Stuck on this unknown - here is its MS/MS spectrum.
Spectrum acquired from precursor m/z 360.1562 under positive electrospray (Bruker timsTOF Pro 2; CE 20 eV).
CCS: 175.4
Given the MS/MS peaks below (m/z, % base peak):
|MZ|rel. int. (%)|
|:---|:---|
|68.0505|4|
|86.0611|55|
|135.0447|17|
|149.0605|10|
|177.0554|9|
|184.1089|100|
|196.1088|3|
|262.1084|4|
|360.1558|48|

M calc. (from [M+H]+): 360.1562 - 1.0073 = 359.1489 Da
67 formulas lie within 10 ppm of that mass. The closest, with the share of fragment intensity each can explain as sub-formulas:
C11H21N9O3S +0.3 ppm, 100%
C15H22FN3O6 -0.9 ppm, 100%
C18H21N3O5 +2.2 ppm, 100%
C13H22ClN7O3 +4.6 ppm, 100%
C12H22N7O4P +5.1 ppm, 100%
Parsimony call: C18H21N3O5 (+2.2 ppm, RDBE 10) beats C11H21N9O3S, which covers the fragments equally but needs more heteroatom kinds.
Fragment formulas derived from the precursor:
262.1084 C14H16NO4+, loss of C4H6N2O
184.1089 C8H14N3O2+, loss of C10H8O3
177.0554 C10H9O3+, loss of C8H13N3O2
149.0605 C9H9O2+, loss of C9H13N3O3
135.0447 C8H7O2+, loss of C10H15N3O3
86.0611 C4H8NO+, loss of C14H14N2O4
68.0505 C4H6N+, loss of C14H16N2O5
Observed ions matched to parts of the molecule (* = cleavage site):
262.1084 *C1CC(O)CN1C(=O)CCc1cccc2c1OCO2
184.1089 *N1CC(O)CC1c1nc(CC)no1
177.0554 *C(=O)CCc1cccc2c1OCO2
149.0605 *CCc1cccc2c1OCO2
Conclusion: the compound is CCc1noc(C2CC(O)CN2C(=O)CCc2cccc3c2OCO3)n1, formula C18H21N3O5.
